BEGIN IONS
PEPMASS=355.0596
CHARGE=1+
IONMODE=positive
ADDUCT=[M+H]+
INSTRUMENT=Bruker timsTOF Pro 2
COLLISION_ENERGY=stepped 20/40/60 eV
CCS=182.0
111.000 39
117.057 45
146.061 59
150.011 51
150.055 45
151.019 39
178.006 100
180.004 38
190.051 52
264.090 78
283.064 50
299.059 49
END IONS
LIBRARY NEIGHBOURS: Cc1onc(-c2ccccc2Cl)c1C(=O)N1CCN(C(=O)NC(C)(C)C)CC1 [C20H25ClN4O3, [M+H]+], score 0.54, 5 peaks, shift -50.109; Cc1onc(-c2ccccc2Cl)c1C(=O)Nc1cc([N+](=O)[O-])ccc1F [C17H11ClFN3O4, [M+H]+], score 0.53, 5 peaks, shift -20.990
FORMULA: C17H11ClN4O3
SMILES: O=C(Nc1ccc2c(c1)C(=O)OC2)c1cn(-c2cccc(Cl)c2)nn1
